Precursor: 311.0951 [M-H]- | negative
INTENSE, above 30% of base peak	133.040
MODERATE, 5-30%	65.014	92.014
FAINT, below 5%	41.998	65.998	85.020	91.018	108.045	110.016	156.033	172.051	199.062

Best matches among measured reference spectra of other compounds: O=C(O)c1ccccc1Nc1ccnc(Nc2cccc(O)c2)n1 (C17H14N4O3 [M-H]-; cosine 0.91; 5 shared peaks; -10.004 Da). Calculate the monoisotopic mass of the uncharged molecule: 312.1023. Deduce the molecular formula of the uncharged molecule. C16H13FN4O2. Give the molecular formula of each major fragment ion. 199.062 C10H7N4O-; 108.045 C6H6NO-. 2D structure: c1(Nc2nc(Nc3cccc(O)c3)ncc2F)cccc(O)c1. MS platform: Orbitrap ID-X. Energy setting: NCE 60.
